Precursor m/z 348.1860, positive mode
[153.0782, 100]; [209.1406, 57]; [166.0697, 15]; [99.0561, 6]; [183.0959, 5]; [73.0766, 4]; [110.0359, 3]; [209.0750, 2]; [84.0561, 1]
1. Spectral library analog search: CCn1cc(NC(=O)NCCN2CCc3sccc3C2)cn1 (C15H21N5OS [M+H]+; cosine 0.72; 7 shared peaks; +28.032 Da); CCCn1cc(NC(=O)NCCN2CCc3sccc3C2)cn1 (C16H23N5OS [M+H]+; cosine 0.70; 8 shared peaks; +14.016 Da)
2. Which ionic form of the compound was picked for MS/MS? [M+H]+
3. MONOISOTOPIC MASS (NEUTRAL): 347.1780
4. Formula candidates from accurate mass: C17H25N5OS (+2.1 ppm), C16H30ClN3OS (-3.1 ppm), C14H23F2N5O3 (+5.3 ppm), C12H25F4N5S (+5.9 ppm), C18H26N3O2P (+7.1 ppm); 35 CHNOPSFCl formulas within 10 ppm
5. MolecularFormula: C17H25N5OS
6. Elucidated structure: CC(C)(C)n1cc(NC(=O)NCCN2CCc3sccc3C2)cn1
7. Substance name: 3-(1-tert-butyl-1H-pyrazol-4-yl)-1-(2-{4H,5H,6H,7H-thieno[3,2-c]pyridin-5-yl}ethyl)urea
8. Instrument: Bruker timsTOF Pro 2
9. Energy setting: 40 eV
10. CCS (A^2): 194.0
